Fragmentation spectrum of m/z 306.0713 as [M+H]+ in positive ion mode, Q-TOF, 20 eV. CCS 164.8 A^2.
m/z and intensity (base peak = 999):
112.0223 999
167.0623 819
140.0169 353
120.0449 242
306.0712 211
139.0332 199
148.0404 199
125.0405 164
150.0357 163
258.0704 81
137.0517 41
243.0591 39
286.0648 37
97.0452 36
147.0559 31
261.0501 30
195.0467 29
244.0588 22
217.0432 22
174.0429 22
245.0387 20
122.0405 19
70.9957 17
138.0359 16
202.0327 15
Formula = C14H12FN3O2S
Smiles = Cc1nc(Cc2nc(COc3ccccc3F)no2)cs1
